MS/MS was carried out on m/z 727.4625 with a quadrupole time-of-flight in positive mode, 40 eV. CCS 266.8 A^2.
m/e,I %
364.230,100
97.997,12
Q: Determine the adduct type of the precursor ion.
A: [2M+H]+
Q: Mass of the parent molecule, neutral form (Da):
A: 363.2270
Q: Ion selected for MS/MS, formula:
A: C36H59N10O6+
Q: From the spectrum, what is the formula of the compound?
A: C18H29N5O3
Q: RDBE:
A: 7
Q: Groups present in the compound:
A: amide, lactam, tertiary amine, piperazine
Q: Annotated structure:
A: c1(C)cc(NC(=O)C(CC)N2CCN(C3CCCCNC3=O)CC2)no1
